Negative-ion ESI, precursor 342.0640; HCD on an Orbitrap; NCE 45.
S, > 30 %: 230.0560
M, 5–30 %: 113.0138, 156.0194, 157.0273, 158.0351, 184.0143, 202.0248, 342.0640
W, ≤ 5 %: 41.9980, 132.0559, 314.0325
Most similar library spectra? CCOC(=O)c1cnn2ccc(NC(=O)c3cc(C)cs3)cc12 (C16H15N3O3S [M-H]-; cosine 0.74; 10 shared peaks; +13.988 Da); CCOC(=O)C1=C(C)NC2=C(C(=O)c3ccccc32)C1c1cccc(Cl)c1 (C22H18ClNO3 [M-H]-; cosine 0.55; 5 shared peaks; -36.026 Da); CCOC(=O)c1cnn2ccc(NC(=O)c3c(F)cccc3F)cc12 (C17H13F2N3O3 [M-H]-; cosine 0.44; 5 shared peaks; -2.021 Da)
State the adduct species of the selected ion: [M-H]-
What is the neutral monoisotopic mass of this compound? 343.0724
Candidate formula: C17H14ClN3O3
Which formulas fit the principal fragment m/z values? 230.0560 C11H8N3O3-; 184.0143 C9H2N3O2-; 158.0351 C8H4N3O-
What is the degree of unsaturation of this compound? 12
Structure, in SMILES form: CCOC(=O)c1cnn2ccc(NC(=O)c3ccccc3Cl)cc12
